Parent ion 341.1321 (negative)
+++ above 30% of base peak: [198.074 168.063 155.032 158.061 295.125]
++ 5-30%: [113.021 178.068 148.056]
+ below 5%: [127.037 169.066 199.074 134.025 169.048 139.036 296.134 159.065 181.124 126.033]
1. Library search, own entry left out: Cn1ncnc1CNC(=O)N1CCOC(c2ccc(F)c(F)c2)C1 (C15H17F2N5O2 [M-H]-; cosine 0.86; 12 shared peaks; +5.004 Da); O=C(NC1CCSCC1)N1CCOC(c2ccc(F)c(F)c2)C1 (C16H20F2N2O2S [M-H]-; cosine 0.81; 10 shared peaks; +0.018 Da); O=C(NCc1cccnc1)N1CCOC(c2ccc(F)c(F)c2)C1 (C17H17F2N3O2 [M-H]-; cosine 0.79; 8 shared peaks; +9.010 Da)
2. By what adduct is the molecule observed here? [M+HCOO]-
3. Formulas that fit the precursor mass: C15H18F2N2O2 (+0.9 ppm), C12H19F3N2O3 (-3.0 ppm), C8H21N6O4P (-7.7 ppm); 27 CHNOPSFCl formulas within 10 ppm
4. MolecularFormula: C15H18F2N2O2
5. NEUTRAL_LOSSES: CH2O2 (formic acid from the adduct) to 295.125
6. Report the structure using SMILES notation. c1(F)cc(C2CN(C(=O)NC3CC3C)CCO2)ccc1F
7. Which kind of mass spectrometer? Bruker timsTOF Pro 2
8. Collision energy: 20/40/60 eV combined
9. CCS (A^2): 178.5
